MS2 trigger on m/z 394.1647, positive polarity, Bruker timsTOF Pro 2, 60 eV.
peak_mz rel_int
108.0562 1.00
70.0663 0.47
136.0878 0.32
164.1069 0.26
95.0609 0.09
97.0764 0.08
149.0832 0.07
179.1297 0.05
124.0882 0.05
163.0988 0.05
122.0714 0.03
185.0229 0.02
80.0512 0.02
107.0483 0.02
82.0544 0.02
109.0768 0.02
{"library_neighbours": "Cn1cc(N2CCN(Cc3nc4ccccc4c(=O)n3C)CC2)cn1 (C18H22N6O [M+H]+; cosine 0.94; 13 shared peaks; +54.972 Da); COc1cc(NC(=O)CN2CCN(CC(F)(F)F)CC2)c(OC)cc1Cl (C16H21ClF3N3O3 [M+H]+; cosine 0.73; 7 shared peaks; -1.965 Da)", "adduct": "[M+H]+", "formula": "C18H24ClN5O3", "precursor_ion": "C18H25ClN5O3+", "fragments": "179.1297 C9H15N4+; 136.0878 C7H10N3+; 124.0882 C6H10N3+; 122.0714 C6H8N3+; 108.0562 C5H6N3+; 97.0764 C5H9N2+; 95.0609 C5H7N2+; 70.0663 C4H8N+", "smiles": "COc1cc(NC(=O)CN2CCN(c3cnn(C)c3)CC2)c(OC)cc1Cl"}
